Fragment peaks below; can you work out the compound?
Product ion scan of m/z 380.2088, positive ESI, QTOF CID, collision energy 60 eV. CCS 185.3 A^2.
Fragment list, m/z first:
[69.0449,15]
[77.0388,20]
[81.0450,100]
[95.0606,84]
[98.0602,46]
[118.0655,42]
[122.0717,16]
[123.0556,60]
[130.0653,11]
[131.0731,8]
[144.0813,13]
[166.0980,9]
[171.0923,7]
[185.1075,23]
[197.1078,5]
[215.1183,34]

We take [M+H]+, so the intact neutral weighs 380.2088 - 1.0073 = 379.2015 Da.
Within 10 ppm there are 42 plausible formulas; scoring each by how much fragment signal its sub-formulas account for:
C18H26FN5O3 -1.2 ppm, 100%
C21H25N5O2 +1.8 ppm, 100%
C19H30N3O3P -2.5 ppm, 100%
C18H29N5O2S -7.0 ppm, 100%
Fragment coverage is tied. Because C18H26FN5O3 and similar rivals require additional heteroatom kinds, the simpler C21H25N5O2 is chosen (+1.8 ppm; RDBE 12).
Top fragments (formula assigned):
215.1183 C13H15N2O+, loss of C8H11N3O
185.1075 C12H13N2+, loss of C9H13N3O2
123.0556 C6H7N2O+, loss of C15H19N3O
98.0602 C5H8NO+, loss of C16H18N4O
95.0606 C5H7N2+, loss of C16H19N3O2
81.0450 C4H5N2+, loss of C17H21N3O2
77.0388 C6H5+, loss of C15H21N5O2; phenyl
Putative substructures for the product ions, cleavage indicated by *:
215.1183 *OCC(*)c1c(C)nn(-c2ccccc2)c1C
185.1075 *C(*)c1c(C)nn(-c2ccccc2)c1C
123.0556 *C(=O)CCc1ncc[nH]1
95.0606 *CCc1ncc[nH]1
Output: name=1-[3-(3,5-dimethyl-1-phenyl-1H-pyrazol-4-yl)morpholin-4-yl]-3-(1H-imidazol-2-yl)propan-1-one; formula=C21H25N5O2; smiles=c1(C)c(C2COCCN2C(=O)CCc2ncc[nH]2)c(C)nn1-c1ccccc1
